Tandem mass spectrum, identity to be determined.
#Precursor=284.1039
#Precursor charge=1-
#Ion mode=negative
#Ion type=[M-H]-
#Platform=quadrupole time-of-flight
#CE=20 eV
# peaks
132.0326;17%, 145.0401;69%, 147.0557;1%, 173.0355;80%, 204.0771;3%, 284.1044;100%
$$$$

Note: [M-H]- assumed; M = 284.1039 + 1.0073 = 285.1112 Da.
Of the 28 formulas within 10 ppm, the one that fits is C15H15N3O3 (-0.6 ppm, RDBE 10).
Sub-formulas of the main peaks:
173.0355 C9H5N2O2-, loss of C6H9NO
145.0401 C8H5N2O-, loss of C7H9NO2
132.0326 C7H4N2O-, loss of C8H10NO2
The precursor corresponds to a C15H15N3O3 species with structure Cc1ccn(CC(=O)N(C)Cc2ccco2)c(=O)c1C#N.
Be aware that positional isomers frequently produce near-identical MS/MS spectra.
